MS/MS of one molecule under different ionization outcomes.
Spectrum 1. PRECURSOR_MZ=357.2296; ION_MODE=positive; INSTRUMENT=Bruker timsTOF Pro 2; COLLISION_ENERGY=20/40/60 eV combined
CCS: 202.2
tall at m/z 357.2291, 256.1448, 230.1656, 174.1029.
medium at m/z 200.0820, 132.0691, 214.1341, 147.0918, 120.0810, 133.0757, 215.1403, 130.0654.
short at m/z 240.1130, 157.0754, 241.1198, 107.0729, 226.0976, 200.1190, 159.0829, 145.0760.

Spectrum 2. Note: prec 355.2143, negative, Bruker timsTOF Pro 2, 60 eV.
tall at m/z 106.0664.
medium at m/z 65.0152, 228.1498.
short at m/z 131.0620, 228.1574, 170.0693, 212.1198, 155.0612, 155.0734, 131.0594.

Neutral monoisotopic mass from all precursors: 356.2223 from 357.2296 as [M+H]+; 356.2216 from 355.2143 as [M-H]-.
formula: C20H28N4O2
fragments: from the [M-H]- precursor, 228.1498 C14H18N3-, 106.0664 C7H8N-, 65.0152 C3HN2-
smiles: Cc1cccc(-n2nc(C(C)(C)C)cc2NC(=O)NC2CCOCC2)c1
